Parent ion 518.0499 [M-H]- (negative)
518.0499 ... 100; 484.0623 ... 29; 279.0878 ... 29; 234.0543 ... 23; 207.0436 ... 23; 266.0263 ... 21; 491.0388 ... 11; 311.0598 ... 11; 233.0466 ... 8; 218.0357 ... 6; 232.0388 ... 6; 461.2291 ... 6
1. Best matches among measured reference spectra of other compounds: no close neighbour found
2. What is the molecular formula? C25H18ClN5O2S2
3. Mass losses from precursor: CHN (hydrogen cyanide) to 491.0388
4. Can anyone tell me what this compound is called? Capadenoson
5. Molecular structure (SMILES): c1cc(-c2nc(CSc3nc(N)c(C#N)c(-c4ccc(OCCO)cc4)c3C#N)cs2)ccc1Cl
6. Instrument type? Orbitrap ID-X
7. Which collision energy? merged NCE 20/30/60
